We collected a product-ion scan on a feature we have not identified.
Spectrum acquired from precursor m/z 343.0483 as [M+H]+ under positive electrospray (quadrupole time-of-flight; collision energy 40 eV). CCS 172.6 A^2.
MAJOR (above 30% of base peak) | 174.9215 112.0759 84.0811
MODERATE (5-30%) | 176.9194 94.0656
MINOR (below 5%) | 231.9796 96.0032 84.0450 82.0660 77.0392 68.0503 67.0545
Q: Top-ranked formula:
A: C14H19BrN2OS
Q: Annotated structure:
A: O=C(C1CCNCC1)N(Cc1csc(Br)c1)C1CC1
